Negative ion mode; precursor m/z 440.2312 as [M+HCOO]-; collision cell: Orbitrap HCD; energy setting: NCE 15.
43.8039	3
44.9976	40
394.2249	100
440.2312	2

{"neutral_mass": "395.2321", "formula": "C22H29N5O2", "fragments": "394.2249 C22H28N5O2-", "neutral_losses": "CH2O2 (formic acid from the adduct) to 394.2249", "rdbe": "11", "smiles": "COc1cccc(NC(=O)CCC2CCN(c3cc(NC4CC4)ncn3)CC2)c1", "name": "3-{1-[6-(cyclopropylamino)pyrimidin-4-yl]piperidin-4-yl}-N-(3-methoxyphenyl)propanamide"}
